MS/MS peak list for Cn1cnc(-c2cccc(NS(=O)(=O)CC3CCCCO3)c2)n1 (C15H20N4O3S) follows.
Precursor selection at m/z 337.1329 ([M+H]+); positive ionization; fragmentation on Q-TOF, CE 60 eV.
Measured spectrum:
- ABUNDANT: 147.080 / 174.091 / 118.053
- LESS ABUNDANT: 146.073 [C8H8N3+] / 173.083 [C9H9N4+] / 106.053 / 145.076 / 132.058
- LOW ABUNDANCE: 92.050 [C6H6N+] / 105.045 / 120.069 / 134.072 / 187.099 / 91.042 [C6H5N+] / 77.040 [C6H5+] / 79.055 [C6H7+]
